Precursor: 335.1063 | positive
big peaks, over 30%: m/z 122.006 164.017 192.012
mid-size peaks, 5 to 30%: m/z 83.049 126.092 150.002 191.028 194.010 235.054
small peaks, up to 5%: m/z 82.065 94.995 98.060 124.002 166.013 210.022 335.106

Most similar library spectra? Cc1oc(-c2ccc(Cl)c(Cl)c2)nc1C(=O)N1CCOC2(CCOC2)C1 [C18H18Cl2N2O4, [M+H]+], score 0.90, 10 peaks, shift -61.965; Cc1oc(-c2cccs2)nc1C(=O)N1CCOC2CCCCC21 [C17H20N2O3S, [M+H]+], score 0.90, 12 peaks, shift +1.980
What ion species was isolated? [M+H]+
Mass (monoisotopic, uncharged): 334.0987
Give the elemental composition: C16H18N2O4S
Annotate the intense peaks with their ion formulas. 192.012 C9H6NO2S+; 164.017 C8H6NOS+; 150.002 C7H4NOS+; 122.006 C6H4NS+; 83.049 C5H7O+
Structure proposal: Cc1oc(-c2cccs2)nc1C(=O)N1CCOCC12CCOC2
Instrument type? Bruker timsTOF Pro 2
Energy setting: 40 eV
Collision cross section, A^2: 175.7
